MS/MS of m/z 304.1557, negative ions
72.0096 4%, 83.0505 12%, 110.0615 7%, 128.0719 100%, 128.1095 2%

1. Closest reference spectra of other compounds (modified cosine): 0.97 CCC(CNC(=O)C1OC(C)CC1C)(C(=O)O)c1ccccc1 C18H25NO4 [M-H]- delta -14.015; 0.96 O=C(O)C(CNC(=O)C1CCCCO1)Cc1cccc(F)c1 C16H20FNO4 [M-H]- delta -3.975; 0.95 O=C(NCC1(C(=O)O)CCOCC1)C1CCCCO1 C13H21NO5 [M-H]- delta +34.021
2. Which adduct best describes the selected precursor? [M-H]-
3. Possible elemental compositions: C17H23NO4 (+0.9 ppm), C12H23F4NO3 (+5.1 ppm), C18H24FNS (+5.3 ppm); 18 CHNOPSFCl formulas within 10 ppm
4. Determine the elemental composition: C17H23NO4
5. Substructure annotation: carboxylic acid, amide, benzene ring
6. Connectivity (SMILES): O1CCCCC1C(=O)NCC(CC)(C(=O)O)c1ccccc1
7. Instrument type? Bruker timsTOF Pro 2
8. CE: 60 eV
9. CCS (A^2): 171.2
